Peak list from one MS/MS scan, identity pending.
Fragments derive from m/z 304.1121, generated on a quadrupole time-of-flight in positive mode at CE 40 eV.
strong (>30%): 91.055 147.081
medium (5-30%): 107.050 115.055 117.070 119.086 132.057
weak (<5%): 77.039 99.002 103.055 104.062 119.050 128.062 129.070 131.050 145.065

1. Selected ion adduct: [M+H]+
2. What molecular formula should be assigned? C15H17N3O2S
3. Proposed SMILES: COc1ccccc1C1(C(=O)N(C)c2nnc(C)s2)CC1
